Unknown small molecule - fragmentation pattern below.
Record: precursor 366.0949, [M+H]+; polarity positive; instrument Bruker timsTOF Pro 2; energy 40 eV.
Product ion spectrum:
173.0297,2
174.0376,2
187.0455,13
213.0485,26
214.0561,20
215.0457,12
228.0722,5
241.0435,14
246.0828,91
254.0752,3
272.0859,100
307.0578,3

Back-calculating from [M+H]+, 366.0949 - 1.0073 yields a neutral mass of 365.0876 Da.
Elemental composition C16H19N3O3S2 (+2.3 ppm, RDBE 9), picked from 121 formulas within 10 ppm.
The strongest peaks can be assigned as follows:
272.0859 C14H14N3OS+, loss of C2H6O2S
254.0752 C14H12N3S+, loss of C2H8O3S
246.0828 C13H14N2OS+, loss of C3H6NO2S
241.0435 C13H9N2OS+, loss of C3H11NO2S
213.0485 C12H9N2S+, loss of C4H11NO3S
Fragmentation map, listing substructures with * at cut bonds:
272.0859 *N1CCc2cc(-c3csc(CC(=O)NC)n3)ccc21
246.0828 *Cc1cc(-c2csc(CC(=O)NC)n2)ccc1*
241.0435 *C(=O)Cc1nc(-c2ccc3c(c2)CCN3*)cs1
213.0485 *Cc1nc(-c2ccc3c(c2)CCN3*)cs1
Annotation: CCS(=O)(=O)N1CCc2cc(-c3csc(CC(=O)NC)n3)ccc21, C16H19N3O3S2
